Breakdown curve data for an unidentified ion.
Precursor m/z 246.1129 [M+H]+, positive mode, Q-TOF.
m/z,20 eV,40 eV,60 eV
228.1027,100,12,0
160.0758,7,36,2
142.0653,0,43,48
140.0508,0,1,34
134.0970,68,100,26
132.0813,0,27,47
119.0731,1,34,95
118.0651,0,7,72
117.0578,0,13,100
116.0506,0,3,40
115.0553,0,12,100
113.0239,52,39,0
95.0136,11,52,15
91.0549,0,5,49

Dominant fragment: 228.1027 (C14H14NO2+) at low energy, 117.0578 (C8H7N+) at high energy.
fragments: 228.1027 C14H14NO2+; 160.0758 C10H10NO+; 142.0653 C10H8N+; 140.0508 C10H6N+; 134.0970 C9H12N+; 132.0813 C9H10N+; 119.0731 C8H9N+; 118.0651 C8H8N+
formula: C14H15NO3
smiles: Cc1ccc2c(c1)N(C(=O)C1(C(=O)O)CC1)CC2
